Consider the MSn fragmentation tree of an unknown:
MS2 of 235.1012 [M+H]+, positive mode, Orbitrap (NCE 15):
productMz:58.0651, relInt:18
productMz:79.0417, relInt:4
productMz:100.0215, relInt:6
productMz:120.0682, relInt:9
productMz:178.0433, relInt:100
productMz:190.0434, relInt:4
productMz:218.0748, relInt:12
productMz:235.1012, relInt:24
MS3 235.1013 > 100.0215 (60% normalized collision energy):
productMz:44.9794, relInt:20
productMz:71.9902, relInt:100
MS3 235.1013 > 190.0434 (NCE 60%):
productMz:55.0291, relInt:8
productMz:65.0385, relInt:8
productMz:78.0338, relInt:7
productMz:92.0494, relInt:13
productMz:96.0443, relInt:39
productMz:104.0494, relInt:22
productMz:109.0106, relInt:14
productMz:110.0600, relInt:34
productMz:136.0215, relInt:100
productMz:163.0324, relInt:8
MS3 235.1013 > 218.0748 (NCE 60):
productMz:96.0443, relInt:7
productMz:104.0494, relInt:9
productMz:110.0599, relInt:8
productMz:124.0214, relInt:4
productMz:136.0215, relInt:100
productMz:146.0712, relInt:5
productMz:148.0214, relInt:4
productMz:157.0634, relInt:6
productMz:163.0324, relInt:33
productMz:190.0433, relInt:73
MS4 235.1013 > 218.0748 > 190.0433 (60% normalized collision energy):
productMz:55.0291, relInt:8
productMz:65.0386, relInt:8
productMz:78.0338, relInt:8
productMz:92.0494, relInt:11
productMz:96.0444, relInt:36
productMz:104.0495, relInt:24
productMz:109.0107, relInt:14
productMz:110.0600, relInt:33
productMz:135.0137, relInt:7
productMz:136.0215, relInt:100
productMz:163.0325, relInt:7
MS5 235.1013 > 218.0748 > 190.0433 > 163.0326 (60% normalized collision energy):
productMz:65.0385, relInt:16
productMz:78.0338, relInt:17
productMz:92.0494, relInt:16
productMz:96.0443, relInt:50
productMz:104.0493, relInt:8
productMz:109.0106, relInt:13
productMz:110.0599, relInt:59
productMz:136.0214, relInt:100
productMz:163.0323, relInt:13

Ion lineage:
C11H15N4S+ -(C7H9N3)-> C4H6NS+
C11H15N4S+ -(C2H7N)-> C9H8N3S+
C11H15N4S+ -(H3N)-> C11H12N3S+ -(C2H4)-> C9H8N3S+ -(CHN)-> C8H7N2S+
FORMULA: C11H14N4S
SMILES: CC(=NNC(=S)N1CCC1)c1ccccn1
